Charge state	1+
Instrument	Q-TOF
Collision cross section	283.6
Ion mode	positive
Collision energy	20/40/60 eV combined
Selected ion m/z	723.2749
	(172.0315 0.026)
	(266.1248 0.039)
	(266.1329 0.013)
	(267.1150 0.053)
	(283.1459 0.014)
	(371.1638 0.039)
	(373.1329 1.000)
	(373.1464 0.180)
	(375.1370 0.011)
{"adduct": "[2M+Na]+", "formula": "C21H19FN2O2", "rdbe": "13"}
